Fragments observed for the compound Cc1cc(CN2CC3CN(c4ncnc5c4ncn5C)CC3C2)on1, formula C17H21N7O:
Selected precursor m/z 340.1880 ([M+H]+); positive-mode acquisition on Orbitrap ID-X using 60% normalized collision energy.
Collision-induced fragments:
ProductMz, relative abundance
58.0648, 1.00
96.0440, 0.71
68.0491, 0.25
176.0928, 0.24
135.0662, 0.14
214.1088, 0.13
200.0927, 0.11
162.0771, 0.08
42.0336, 0.08
202.1085, 0.06
94.0647, 0.04
108.0803, 0.04
150.0772, 0.04
148.0740, 0.04
44.0493, 0.03
70.0648, 0.03
